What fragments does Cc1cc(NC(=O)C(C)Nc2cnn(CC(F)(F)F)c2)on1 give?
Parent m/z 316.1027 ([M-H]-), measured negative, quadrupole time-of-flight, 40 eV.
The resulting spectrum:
mz,intensity
65.9993,4
68.9969,10
84.0086,7
92.0250,9
93.0454,4
97.0413,100
108.0580,12
109.0661,3
123.0235,4
123.0363,6
134.0354,17
135.0162,6
145.0565,9
149.0322,7
161.0477,4
165.0635,4
170.0539,3
177.0580,6
235.0794,5
316.1018,3
CCS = 174.0
